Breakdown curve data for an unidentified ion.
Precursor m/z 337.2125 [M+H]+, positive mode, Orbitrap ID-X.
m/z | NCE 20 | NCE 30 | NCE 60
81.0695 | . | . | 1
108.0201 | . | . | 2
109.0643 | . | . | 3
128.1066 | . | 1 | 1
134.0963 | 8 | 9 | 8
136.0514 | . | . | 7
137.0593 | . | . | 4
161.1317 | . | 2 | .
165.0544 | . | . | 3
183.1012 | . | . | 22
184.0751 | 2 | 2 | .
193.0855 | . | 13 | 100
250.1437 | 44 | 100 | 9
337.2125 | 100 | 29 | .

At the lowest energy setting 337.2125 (C18H29N2O4+) is the base peak; at the highest, 193.0855 (C11H13O3+) is.
1. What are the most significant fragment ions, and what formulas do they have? 250.1437 C14H20NO3+; 193.0855 C11H13O3+
2. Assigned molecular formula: C18H28N2O4
3. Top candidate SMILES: CCOc1cc(OCC)cc(C(=O)NCCCN2CCOCC2)c1
